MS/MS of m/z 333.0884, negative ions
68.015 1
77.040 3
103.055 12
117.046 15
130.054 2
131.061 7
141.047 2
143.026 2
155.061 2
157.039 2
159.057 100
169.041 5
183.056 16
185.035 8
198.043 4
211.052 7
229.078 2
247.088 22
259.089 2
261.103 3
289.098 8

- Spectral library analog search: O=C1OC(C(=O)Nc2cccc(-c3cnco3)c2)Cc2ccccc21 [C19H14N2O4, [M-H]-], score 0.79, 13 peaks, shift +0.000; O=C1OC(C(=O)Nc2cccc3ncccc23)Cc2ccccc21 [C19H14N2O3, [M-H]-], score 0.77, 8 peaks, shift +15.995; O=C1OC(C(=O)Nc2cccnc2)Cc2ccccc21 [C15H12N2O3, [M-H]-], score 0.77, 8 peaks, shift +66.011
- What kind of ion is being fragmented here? [M-H]-
- Determine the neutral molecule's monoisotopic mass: 334.0954
- Formula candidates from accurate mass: C19H14N2O4 (+1.0 ppm), C11H24ClFN2O2S2 (+1.5 ppm), C11H19ClN6O2S (-6.6 ppm), C12H19FN4O2S2 (+7.0 ppm); 91 CHNOPSFCl formulas within 10 ppm
- Which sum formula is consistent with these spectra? C19H14N2O4
- Assign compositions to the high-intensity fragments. 289.098 C18H13N2O2-; 185.035 C10H5N2O2-; 183.056 C11H7N2O-; 159.057 C9H7N2O-; 103.055 C8H7-
- How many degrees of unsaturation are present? 14
- Canonical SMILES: O=C1OC(C(=O)Nc2cccc(-c3ncco3)c2)Cc2ccccc21
- Annotated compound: N-[3-(1,3-oxazol-2-yl)phenyl]-1-oxo-3,4-dihydro-1H-2-benzopyran-3-carboxamide
- MS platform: Bruker timsTOF Pro 2
- Which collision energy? 40 eV
- CCS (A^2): 180.7
